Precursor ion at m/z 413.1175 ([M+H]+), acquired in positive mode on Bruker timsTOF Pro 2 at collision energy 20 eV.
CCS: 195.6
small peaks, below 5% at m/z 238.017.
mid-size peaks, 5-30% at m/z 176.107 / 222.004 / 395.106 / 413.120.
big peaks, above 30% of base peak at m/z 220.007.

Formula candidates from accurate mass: C26H17FO4 (-2.1 ppm), C21H20N2O5S (+2.3 ppm), C16H24ClF2N2O4P (-6.8 ppm); 237 CHNOPSFCl formulas within 10 ppm
Determine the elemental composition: C21H20N2O5S
Annotate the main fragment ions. 395.106 C21H19N2O4S+, 238.017 C10H8NO4S+, 220.007 C10H6NO3S+, 176.107 C11H14NO+
What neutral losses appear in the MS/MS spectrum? H2O (water) to 395.106
Identify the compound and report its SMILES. Cc1ccc(CC(CNC(=O)c2ccc(NC(=O)c3ccco3)s2)C(=O)O)cc1
